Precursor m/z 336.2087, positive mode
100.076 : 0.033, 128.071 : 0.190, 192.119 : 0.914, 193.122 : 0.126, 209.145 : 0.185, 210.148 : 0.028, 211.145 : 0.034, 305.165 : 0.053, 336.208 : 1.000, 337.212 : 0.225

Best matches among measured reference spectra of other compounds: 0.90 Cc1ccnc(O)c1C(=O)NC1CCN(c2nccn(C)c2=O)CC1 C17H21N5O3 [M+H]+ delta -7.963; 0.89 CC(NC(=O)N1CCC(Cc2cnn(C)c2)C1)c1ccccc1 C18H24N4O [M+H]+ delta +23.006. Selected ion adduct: [M+H]+. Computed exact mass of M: 335.2009. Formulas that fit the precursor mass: C18H26FN3O2 (+1.5 ppm), C13H27ClFN7 (+4.1 ppm), C13H26F5N3O (+5.4 ppm), C11H23F2N9O (+6.1 ppm); 20 CHNOPSFCl formulas within 10 ppm. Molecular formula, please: C18H26FN3O2. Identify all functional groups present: amide; aniline nitrogen; benzene ring; piperidine; aryl fluoride. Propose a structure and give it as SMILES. N1(c2cc(C)ccc2F)CCCC(NC(=O)CCCC(=O)NC)C1. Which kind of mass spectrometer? Bruker timsTOF Pro 2. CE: 20 eV. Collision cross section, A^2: 181.4.
